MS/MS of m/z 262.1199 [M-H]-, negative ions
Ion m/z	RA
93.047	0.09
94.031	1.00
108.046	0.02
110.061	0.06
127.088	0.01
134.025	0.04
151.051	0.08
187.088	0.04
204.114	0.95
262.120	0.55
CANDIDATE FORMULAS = C13H17N3O3 (+0.7 ppm), C7H18N7O2P (+4.6 ppm), C13H20ClF2N (+7.4 ppm); 12 CHNOPSFCl formulas within 10 ppm
FORMULA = C13H17N3O3
FRAGMENTS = 204.114 C11H14N3O-, 151.051 C7H7N2O2-, 110.061 C6H8NO-, 94.031 C5H4NO-, 93.047 C5H5N2-
RDBE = 7
SMILES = CC1NC(=O)CCC1NC(=O)COc1cccnc1
NAME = N-(2-methyl-6-oxopiperidin-3-yl)-2-(pyridin-3-yloxy)acetamide
INSTRUMENT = Bruker timsTOF Pro 2
COLLISION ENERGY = 20 eV
CCS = 161.7
